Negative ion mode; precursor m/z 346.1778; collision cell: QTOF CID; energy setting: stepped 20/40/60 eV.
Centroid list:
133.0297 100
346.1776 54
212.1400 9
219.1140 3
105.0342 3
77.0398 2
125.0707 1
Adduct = [M-H]-
Neutral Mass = 347.1845
Precursor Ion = C18H24N3O4-
Fragments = 212.1400 C10H18N3O2-; 133.0297 C8H5O2-
Formula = C18H25N3O4
Rdbe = 8
Groups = amide; phenol; tertiary amine; benzene ring; piperazine; morpholine
Smiles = O=C(Cc1ccccc1O)N1CCN(C(=O)CN2CCOCC2)CC1
